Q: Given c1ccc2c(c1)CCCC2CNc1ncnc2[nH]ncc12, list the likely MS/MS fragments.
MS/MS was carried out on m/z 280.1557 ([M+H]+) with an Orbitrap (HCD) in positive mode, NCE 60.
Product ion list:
# mz	Relative intensity	Ion
149.0692	23	C6H7N5+
145.1009	596	C11H13+
143.0852	156	C11H11+
136.0614	196	C5H6N5+
130.0773	305	C10H10+
129.0695	64	C10H9+
128.0616	66	C10H8+
120.0427	23	C5H4N4+
119.0348	43	C5H3N4+
117.0695	999	C9H9+
116.0617	60	C9H8+
115.0539	122	C9H7+
105.0695	368	C8H9+
103.0538	61	C8H7+
91.0538	543	C7H7+
67.0539	48	C5H7+
